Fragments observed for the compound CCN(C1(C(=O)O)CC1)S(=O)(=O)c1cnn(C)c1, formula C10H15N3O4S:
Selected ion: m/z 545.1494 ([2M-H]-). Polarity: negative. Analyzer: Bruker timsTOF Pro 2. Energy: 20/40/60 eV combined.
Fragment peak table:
- 0-5%: 121.090 / 81.045
- 5-30%: 145.008 / 201.070 / 188.049 / 200.047
- 30-100%: 272.071
CCS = 218.8
